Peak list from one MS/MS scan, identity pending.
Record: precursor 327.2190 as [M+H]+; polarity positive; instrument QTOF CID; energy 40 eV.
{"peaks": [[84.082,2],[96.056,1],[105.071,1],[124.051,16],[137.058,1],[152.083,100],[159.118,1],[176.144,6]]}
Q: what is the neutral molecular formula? C19H26N4O
Groups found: urea, benzene ring, piperidine, pyrazole
Structural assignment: CCc1cc(NC(=O)N2CCC(c3ccccc3C)CC2)n(C)n1
Annotated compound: N-(3-ethyl-1-methyl-1H-pyrazol-5-yl)-4-(2-methylphenyl)piperidine-1-carboxamide
